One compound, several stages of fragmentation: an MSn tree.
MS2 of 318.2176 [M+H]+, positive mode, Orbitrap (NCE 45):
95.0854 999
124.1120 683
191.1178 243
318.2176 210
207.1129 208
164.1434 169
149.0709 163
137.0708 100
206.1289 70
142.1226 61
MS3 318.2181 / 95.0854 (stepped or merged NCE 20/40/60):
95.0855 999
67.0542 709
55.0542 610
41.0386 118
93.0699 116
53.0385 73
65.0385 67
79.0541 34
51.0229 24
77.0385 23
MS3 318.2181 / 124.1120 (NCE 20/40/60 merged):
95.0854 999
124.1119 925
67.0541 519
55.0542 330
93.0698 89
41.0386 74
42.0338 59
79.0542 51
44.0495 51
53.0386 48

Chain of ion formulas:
C18H28N3O2+, minus C11H17N3O2 gives C7H11+
C18H28N3O2+, minus C10H14N2O2 gives C8H14N+
Which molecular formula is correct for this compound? C18H27N3O2. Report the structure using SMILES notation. O=c1ccc(C2CC2)nn1CC1CN(CC2(O)CCCCC2)C1.
